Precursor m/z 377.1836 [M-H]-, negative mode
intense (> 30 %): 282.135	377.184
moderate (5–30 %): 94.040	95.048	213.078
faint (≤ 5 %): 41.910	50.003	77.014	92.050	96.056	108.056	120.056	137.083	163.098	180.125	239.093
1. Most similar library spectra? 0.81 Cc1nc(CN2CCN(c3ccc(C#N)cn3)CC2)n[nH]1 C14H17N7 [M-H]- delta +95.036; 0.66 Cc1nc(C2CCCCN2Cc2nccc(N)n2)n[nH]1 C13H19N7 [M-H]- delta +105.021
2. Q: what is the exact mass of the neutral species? 378.1917
3. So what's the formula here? C19H22N8O
4. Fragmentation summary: 282.135 C15H16N5O-; 213.078 C11H9N4O-; 95.048 C4H5N3-
5. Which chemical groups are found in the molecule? amide, tertiary amine, benzene ring, piperazine
6. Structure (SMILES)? c1ccccc1NC(=O)c1ccc(N2CCN(Cc3n[nH]c(C)n3)CC2)nn1
7. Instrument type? Orbitrap ID-X
8. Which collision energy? stepped or merged NCE 20/30/60
